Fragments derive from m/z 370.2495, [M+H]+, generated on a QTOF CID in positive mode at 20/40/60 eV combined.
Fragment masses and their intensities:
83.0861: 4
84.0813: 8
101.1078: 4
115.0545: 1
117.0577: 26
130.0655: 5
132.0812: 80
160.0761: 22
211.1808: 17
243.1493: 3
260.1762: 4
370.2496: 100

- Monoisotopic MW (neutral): 369.2416
- Calculated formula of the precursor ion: C22H32N3O2+
- Main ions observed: 211.1808 C12H23N2O+, 160.0761 C10H10NO+, 132.0812 C9H10N+, 117.0577 C8H7N+, 84.0813 C5H10N+
- Ion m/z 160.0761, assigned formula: C10H10NO+
- Determine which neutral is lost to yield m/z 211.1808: C10H9NO
- Is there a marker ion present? 84.0813 = tetrahydropyridinium (piperidine type)
- Provide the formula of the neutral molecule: C22H31N3O2
- Number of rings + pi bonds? 9
- Key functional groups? amide, pyridine, piperidine
- Best-matching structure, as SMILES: O=C(NC1CCN(C(=O)C2CCCc3cccnc32)CC1)C1CCCCC1
- What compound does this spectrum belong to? N-[1-(5,6,7,8-tetrahydroquinoline-8-carbonyl)piperidin-4-yl]cyclohexanecarboxamide
